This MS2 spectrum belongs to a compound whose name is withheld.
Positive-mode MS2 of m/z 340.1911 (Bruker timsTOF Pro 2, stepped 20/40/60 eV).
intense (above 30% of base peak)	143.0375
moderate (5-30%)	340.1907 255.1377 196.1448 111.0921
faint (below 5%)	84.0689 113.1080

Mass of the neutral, [M+H]+ basis: 340.1911 - 1.0073 = 339.1838 Da
33 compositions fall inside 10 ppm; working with C16H26ClN5O (+3.6 ppm; RDBE 6).
Breaking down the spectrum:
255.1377 C12H20ClN4+, loss of C4H7NO
196.1448 C10H18N3O+, loss of C6H9ClN2
143.0375 C6H8ClN2+, loss of C10H19N3O
113.1080 C6H13N2+, loss of C10H14ClN3O
111.0921 C6H11N2+, loss of C10H16ClN3O
84.0689 C4H8N2+, loss of C12H19ClN3O
Matched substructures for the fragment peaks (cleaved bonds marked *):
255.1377 *C(C)N1CCN(Cc2c(Cl)c(C)nn2C)CC1
196.1448 *N1CCN(C(C)C(=O)NC2CC2)CC1
143.0375 *Cc1c(Cl)c(C)nn1C
113.1080 *C(C)N1CCN(*)CC1
Final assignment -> 2-{4-[(4-chloro-1,3-dimethyl-1H-pyrazol-5-yl)methyl]piperazin-1-yl}-N-cyclopropylpropanamide, C16H26ClN5O, Cc1nn(C)c(CN2CCN(C(C)C(=O)NC3CC3)CC2)c1Cl
